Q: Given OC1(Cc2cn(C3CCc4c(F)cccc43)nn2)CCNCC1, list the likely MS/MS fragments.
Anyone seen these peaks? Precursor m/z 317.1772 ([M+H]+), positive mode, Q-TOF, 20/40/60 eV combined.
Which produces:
s [above 30% of base peak]: 135.061 [C9H8F+]; 136.087 [C7H10N3+]; 165.113 [C8H13N4+]; 299.167 [C17H20FN4+]
m [5-30%]: 79.055 [C6H7+]; 80.050 [C5H6N+]; 81.071 [C6H9+]; 91.054 [C7H7+]; 93.058; 108.081; 109.045 [C7H6F+]; 115.054 [C9H7+]; 120.081; 133.045 [C9H6F+]; 183.124 [C8H15N4O+]; 317.178 [C17H22FN4O+]
w [below 5%]: 77.040; 82.065 [C5H8N+]; 83.029
